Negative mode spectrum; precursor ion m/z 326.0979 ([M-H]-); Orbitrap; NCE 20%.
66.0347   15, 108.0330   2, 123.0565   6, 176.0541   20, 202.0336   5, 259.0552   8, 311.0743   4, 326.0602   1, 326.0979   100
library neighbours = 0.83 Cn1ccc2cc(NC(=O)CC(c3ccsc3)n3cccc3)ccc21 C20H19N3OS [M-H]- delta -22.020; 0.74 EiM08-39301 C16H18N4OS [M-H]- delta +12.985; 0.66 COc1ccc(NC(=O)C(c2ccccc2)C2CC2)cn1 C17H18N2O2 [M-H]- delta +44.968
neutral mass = 327.1041
formula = C17H17N3O2S
fragments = 311.0743 C16H13N3O2S-, 259.0552 C13H11N2O2S-, 202.0336 C11H8NOS-, 176.0541 C10H10NS-, 123.0565 C6H7N2O-, 66.0347 C4H4N-
smiles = COc1ccc(NC(=O)CC(c2ccsc2)n2cccc2)cn1
